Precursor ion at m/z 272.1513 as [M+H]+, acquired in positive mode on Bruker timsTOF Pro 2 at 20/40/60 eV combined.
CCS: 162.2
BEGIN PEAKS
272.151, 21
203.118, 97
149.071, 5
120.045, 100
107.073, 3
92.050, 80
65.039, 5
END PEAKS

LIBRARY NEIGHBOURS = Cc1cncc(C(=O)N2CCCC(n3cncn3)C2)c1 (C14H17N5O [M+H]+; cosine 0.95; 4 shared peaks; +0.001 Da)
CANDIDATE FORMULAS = C6H19ClFN9 (+1.6 ppm), C14H17N5O (+2.6 ppm), C9H23FN3O3P (-7.7 ppm), C10H23ClFN3O2 (-8.3 ppm), C11H23F2NO2S (+8.4 ppm); 14 CHNOPSFCl formulas within 10 ppm
FORMULA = C14H17N5O
RDBE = 9
SMILES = Cc1cncc(C(=O)N2CCCC(n3ccnn3)C2)c1
NAME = 3-methyl-5-[3-(1H-1,2,3-triazol-1-yl)piperidine-1-carbonyl]pyridine
